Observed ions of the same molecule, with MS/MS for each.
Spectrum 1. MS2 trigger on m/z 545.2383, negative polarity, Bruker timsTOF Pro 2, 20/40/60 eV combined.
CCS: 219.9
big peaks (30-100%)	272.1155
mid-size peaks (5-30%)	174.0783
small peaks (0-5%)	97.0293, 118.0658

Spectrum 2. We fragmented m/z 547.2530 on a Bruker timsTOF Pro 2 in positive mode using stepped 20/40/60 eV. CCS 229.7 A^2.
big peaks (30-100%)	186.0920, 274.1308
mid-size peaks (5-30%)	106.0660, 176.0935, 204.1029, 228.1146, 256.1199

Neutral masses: 273.1228 from 545.2383 as [2M-H]-, 273.1229 from 547.2530 as [2M+H]+.
Question: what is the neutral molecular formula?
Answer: C13H15N5O2
Question: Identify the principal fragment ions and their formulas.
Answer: from the [2M-H]- precursor, 272.1155 C13H14N5O2-; 174.0783 C8H8N5-
Question: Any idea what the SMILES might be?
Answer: O=C(Nc1ccc(Cc2nnn[nH]2)cc1)C1(O)CCC1
